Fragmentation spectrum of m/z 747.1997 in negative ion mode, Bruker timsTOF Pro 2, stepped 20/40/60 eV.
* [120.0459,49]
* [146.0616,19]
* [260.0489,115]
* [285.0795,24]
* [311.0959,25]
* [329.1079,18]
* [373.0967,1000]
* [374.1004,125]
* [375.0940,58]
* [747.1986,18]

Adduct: [2M-H]-
Neutral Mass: 374.1033
Formula: C19H19ClN2O4
Smiles: O=C(O)c1cccc(C(=O)NCc2cc(Cl)ccc2N2CCOCC2)c1
Name: 3-({[5-chloro-2-(morpholin-4-yl)phenyl]methyl}carbamoyl)benzoic acid
